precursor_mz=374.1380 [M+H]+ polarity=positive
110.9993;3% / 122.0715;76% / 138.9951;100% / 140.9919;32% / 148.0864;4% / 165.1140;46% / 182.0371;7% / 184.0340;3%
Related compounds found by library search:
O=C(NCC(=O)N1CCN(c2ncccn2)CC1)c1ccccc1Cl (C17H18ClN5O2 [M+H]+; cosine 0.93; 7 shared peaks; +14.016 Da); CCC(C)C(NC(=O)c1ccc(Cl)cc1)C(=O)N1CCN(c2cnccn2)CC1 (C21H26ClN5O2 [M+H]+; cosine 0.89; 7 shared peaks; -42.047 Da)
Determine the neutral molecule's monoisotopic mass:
373.1306
What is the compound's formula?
C18H20ClN5O2
Peak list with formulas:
182.0371 C9H9ClNO+; 165.1140 C8H13N4+; 148.0864 C8H10N3+; 138.9951 C7H4ClO+; 122.0715 C6H8N3+
Assign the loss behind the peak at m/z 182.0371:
C9H12N4O
Assigned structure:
CC(NC(=O)c1ccccc1Cl)C(=O)N1CCN(c2ncccn2)CC1
Best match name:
2-chloro-N-{1-oxo-1-[4-(pyrimidin-2-yl)piperazin-1-yl]propan-2-yl}benzamide
MS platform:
Bruker timsTOF Pro 2
Which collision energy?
40 eV
CCS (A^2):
177.9
